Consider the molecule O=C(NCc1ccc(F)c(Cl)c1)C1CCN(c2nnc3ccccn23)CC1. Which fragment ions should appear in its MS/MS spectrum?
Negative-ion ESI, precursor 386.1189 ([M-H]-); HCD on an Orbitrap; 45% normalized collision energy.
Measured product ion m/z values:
133.0513=1.000 240.0590=0.207 252.0594=0.118
